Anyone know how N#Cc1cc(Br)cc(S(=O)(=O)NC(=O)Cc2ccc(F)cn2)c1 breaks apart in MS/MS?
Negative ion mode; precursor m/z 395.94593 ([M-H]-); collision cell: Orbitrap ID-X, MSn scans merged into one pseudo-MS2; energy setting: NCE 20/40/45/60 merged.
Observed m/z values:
Mz 41.99808 Int 6 CNO-; Mz 63.96194 Int 2 O2S-; Mz 77.96541 Int 3 NO2S-; Mz 78.91875 Int 100 Br-; Mz 110.04093 Int 3 C6H5FN-; Mz 115.03020 Int 4 C7H3N2-; Mz 116.01422 Int 3 C7H2NO-; Mz 194.95626 Int 14; Mz 195.94023 Int 69; Mz 258.91779 Int 19 C7H4BrN2O2S-; Mz 395.94538 Int 30 C14H8BrFN3O3S-
